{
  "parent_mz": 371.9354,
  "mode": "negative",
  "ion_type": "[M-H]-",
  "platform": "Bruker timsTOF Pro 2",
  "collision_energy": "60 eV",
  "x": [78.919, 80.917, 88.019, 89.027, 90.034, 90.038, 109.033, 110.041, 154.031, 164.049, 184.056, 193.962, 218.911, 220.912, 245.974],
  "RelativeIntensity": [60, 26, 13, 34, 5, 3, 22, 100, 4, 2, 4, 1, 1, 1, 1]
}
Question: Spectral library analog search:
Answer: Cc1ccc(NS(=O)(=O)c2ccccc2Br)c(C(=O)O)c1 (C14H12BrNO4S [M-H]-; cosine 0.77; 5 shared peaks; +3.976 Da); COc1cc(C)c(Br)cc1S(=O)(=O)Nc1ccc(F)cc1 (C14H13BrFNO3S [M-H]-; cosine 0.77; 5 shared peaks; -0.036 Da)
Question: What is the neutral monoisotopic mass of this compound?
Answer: 372.9420
Question: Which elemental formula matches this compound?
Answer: C13H9BrFNO4S
Question: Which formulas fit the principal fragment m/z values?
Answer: 154.031 C7H5FNO2-; 110.041 C6H5FN-; 109.033 C6H4FN-; 90.034 C6H4N-; 89.027 C6H3N-; 88.019 C6H2N-; 78.919 Br-
Question: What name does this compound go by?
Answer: 4-(3-bromobenzenesulfonamido)-2-fluorobenzoic acid
Question: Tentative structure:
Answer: O=C(O)c1ccc(NS(=O)(=O)c2cccc(Br)c2)cc1F
